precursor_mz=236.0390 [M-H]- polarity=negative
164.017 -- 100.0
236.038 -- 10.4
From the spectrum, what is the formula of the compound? C11H11NO3S. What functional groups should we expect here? carboxylic acid, lactam, thioether, benzene ring. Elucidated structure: C1(=O)CSc2ccccc2N1CCC(=O)O. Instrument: Orbitrap ID-X. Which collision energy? 15% (normalized).
